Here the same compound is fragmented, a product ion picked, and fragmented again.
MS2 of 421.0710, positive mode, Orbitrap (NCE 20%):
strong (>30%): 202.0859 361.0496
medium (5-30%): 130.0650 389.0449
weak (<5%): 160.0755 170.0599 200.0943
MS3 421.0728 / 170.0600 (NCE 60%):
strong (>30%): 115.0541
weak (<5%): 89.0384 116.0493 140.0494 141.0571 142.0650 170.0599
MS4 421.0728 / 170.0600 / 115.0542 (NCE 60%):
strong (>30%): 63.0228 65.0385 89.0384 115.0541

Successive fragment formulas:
C20H19Cl2N2O4+, minus C9H11Cl2NO3 gives C11H8NO+, minus C2HNO gives C9H7+
Adduct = [M+H]+
Formula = C20H18Cl2N2O4
Smiles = COC(=O)C(Cc1c[nH]c2ccccc12)NC(=O)COc1ccc(Cl)cc1Cl
